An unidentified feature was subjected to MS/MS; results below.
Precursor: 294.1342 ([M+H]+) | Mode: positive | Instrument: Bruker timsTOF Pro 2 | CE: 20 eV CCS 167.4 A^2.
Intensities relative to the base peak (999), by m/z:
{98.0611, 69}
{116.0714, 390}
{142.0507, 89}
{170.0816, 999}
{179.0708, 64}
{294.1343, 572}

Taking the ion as [M+H]+, the neutral mass is 294.1342 - 1.0073 = 293.1269 Da.
We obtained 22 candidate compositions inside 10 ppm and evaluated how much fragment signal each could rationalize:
C8H19N7O3S -0.3 ppm, 100%
C15H19NO5 +2.0 ppm, 100%
C10H20ClN5O3 +5.0 ppm, 100%
C9H20N5O4P +5.6 ppm, 100%
C13H16FN5O2 -6.4 ppm, 100%
Fragment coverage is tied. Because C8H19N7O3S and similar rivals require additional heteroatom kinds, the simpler C15H19NO5 is chosen (+2.0 ppm; RDBE 7).
Interpreting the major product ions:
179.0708 C10H11O3+, loss of C5H9NO2
170.0816 C8H12NO3+, loss of C7H8O2
142.0507 C6H8NO3+, loss of C9H12O2
116.0714 C5H10NO2+, loss of C10H10O3
98.0611 C5H8NO+, loss of C10H12O4
The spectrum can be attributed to 1-[3-(2-methoxyphenoxy)propanoyl]pyrrolidine-3-carboxylic acid, C15H19NO5, COc1ccccc1OCCC(=O)N1CCC(C(=O)O)C1.
